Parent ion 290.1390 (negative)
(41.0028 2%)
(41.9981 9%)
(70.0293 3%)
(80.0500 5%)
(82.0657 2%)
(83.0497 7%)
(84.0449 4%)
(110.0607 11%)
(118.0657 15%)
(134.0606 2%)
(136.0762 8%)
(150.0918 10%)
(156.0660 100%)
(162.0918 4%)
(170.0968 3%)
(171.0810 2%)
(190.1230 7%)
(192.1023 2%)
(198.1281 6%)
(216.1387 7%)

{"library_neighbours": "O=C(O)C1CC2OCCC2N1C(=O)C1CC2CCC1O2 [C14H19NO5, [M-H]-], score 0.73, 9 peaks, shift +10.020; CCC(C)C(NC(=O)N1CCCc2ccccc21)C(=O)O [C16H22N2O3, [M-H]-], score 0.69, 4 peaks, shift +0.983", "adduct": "[M-H]-", "candidate_formulas": "C11H21F4NO3 (+1.8 ppm), C16H21NO4 (-2.7 ppm), C7H20F3N7S (+3.4 ppm); 8 CHNOPSFCl formulas within 5 ppm", "formula": "C16H21NO4", "precursor_ion": "C16H20NO4-", "diagnostic_ions": "41.9981 = cyanate", "smiles": "C(=O)(C1CC2C=CC1CC2)N1C(C(=O)O)CC2OCCC21", "instrument": "Orbitrap ID-X", "collision_energy": "NCE 60%"}
